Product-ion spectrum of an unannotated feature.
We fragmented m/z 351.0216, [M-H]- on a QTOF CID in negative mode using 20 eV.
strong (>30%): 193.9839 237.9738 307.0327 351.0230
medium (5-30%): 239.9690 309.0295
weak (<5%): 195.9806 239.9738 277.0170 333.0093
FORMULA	C15H13ClN2O4S
SMILES	O=C(O)C1COCCN1C(=O)c1csc(-c2cccc(Cl)c2)n1
